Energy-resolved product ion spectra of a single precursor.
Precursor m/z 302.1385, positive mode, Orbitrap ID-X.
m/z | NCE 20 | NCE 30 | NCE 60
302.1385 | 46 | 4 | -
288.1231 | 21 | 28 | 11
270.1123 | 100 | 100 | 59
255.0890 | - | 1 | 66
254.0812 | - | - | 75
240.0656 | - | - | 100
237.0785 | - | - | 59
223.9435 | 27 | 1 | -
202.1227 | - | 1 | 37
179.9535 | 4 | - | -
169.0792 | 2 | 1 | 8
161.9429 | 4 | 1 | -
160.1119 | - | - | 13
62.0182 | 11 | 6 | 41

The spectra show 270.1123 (C16H16NO3+) as the strongest signal at low energy, with 240.0656 (C14H10NO3+) taking its place at high energy.
{"adduct": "[M+H]+", "fragments": "288.1231 C16H18NO4+, 270.1123 C16H16NO3+, 255.0890 C15H13NO3+, 254.0812 C15H12NO3+, 240.0656 C14H10NO3+, 237.0785 C15H11NO2+, 202.1227 C13H16NO+", "formula": "C17H19NO4", "smiles": "O=c1c(C(=O)OC)c(O)cc(C(C)(C)C)n1-c1ccccc1"}
